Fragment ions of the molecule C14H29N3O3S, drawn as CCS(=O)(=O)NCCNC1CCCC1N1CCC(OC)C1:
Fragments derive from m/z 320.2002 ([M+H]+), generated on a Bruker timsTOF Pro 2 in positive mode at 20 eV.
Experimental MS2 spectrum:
mz 320.2004 | y 740 | id C14H30N3O3S+ / mz 318.1829 | y 137 / mz 221.1139 | y 73 / mz 219.1167 | y 999 | id C9H19N2O2S+ / mz 168.1389 | y 669 | id C10H18NO+ / mz 166.1226 | y 21 | id C10H16NO+ / mz 153.0691 | y 61 | id C4H13N2O2S+ / mz 140.1075 | y 65 | id C8H14NO+ / mz 136.0426 | y 26 | id C4H10NO2S+
